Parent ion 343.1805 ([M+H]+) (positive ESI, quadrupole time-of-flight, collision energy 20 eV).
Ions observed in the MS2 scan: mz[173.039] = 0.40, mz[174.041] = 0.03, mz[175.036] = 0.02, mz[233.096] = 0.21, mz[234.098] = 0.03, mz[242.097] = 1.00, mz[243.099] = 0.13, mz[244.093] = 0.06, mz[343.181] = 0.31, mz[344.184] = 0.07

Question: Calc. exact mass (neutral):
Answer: 342.1726
Question: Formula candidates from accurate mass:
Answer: C15H26N4O3S (+1.9 ppm), C14H28ClFN2O4 (+3.1 ppm), C16H19FN8 (+4.5 ppm), C9H27N8O2PS (+5.0 ppm), C17H27ClN2O3 (+6.4 ppm); 47 CHNOPSFCl formulas within 10 ppm
Question: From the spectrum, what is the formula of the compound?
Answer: C15H26N4O3S
Question: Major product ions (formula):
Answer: 242.097 C10H16N3O2S+; 233.096 C9H17N2O3S+
Question: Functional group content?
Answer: amide, sulfonamide, pyrrolidine, pyrazole
Question: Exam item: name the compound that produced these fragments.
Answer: N,N-diethyl-1-[(1,3,5-trimethyl-1H-pyrazol-4-yl)sulfonyl]pyrrolidine-2-carboxamide
Question: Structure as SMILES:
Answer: CCN(CC)C(=O)C1CCCN1S(=O)(=O)c1c(C)nn(C)c1C
